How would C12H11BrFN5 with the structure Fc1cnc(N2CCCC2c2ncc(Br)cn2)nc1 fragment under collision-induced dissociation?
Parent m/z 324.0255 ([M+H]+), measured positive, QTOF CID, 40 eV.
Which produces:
strong (>30%): 210.987 166.078 126.047
medium (5-30%): 324.026 254.969 208.972 198.987 195.964 158.956 152.062 132.069 99.036 97.020
weak (<5%): 184.972 131.061
Ion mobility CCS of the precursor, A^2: 159.3
